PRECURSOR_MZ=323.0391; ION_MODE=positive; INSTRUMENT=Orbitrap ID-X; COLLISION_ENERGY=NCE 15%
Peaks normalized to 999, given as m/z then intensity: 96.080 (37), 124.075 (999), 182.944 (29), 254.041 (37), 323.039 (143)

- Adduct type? [M+H]+
- Give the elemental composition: C14H15BrN2O2
- Assign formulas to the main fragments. 254.041 C11H15BrN2+, 124.075 C7H10NO+, 96.080 C6H10N+
- Which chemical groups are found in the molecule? amide, lactam, benzene ring, aryl bromide
- Assigned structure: O=C(NC1CC(=O)N(C2CC2)C1)c1ccc(Br)cc1
